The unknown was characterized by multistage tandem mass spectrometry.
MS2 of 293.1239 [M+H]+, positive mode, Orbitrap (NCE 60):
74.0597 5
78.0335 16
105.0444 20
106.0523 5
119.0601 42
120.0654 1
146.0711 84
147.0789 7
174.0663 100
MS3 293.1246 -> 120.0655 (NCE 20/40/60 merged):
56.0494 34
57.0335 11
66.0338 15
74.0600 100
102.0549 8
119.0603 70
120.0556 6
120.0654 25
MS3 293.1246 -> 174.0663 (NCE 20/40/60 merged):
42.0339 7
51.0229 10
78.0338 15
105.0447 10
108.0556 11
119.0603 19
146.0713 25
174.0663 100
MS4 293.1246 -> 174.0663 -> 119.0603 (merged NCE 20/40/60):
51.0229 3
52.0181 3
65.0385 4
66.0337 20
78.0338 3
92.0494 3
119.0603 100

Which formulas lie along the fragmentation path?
C13H17N4O4+ -(C9H7N3O)-> C4H10NO3+
C13H17N4O4+ -(C4H9NO3)-> C9H8N3O+ -(C2HNO)-> C7H7N2+
1. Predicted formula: C13H16N4O4
2. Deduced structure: C(NC(=O)c1cnc2cc(C)nn2c1C)C(C)(O)C(=O)O
